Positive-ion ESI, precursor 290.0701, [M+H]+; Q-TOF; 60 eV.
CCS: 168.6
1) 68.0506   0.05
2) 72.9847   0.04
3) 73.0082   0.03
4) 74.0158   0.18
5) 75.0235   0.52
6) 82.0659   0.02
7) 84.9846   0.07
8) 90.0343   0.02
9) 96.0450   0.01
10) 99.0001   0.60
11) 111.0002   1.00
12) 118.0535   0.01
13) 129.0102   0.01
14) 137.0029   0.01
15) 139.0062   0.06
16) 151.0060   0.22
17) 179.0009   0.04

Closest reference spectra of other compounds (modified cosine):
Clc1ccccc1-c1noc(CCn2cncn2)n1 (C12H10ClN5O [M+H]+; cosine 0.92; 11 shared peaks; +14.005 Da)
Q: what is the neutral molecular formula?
C14H12ClN3O2
Ring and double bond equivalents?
10
Annotation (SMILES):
Cc1noc(C)c1Cc1nc(-c2ccccc2Cl)no1
